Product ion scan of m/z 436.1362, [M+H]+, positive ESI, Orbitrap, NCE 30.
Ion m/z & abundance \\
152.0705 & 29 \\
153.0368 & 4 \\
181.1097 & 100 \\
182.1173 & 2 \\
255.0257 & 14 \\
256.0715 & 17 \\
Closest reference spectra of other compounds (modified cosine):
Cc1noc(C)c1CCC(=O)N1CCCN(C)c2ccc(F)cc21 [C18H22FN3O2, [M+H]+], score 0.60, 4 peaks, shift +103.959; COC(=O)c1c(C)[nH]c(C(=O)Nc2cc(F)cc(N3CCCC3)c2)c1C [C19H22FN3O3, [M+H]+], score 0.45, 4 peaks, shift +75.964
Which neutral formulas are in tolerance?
C20H25N3O4S2 (+0.6 ppm), C16H28ClF2NO6S (-1.1 ppm), C16H21F3N5O4P (+1.4 ppm), C13H19F6N7OS (+3.0 ppm), C17H30Cl2F2NO3P (-4.4 ppm); 104 CHNOPSFCl formulas within 5 ppm
Which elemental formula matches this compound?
C20H25N3O4S2
Exercise: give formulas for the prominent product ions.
255.0257 C10H11N2O2S2+, 181.1097 C10H15NO2+, 152.0705 C8H10NO2+
Molecular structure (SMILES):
CCOc1ccc(OCC)c(NS(=O)(=O)c2c(C)sc(C)c2-c2cc(C)[nH]n2)c1
